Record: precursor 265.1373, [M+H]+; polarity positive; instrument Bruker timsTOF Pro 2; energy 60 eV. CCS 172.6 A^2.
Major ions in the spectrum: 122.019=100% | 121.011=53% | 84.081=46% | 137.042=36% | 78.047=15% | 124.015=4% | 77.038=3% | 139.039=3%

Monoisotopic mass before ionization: 264.1296
Which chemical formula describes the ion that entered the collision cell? C14H21N2OS+
Give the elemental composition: C14H20N2OS
Putative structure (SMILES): CSc1ccc(CNC(=O)C2CCCCN2)cc1
Assigned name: (2S)-N-{[4-(methylsulfanyl)phenyl]methyl}piperidine-2-carboxamide
